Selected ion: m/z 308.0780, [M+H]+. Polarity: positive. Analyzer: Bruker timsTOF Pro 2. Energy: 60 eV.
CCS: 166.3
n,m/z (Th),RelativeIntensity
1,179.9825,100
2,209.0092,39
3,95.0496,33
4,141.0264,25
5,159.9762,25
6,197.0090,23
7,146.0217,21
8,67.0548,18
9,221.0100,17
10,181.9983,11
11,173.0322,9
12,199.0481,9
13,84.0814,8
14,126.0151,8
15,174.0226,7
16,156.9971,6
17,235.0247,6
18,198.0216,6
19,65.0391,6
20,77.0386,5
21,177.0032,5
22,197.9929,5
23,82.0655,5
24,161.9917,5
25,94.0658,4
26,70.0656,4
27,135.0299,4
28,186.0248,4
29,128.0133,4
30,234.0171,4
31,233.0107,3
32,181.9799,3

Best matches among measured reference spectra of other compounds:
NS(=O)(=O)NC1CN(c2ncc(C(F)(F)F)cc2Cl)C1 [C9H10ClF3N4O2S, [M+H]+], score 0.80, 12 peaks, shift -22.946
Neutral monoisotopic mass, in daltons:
307.0699
Deduce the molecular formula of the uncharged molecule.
C12H13ClF3N3O
Enter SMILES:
O=C1CCCC(CNc2ncc(C(F)(F)F)cc2Cl)N1
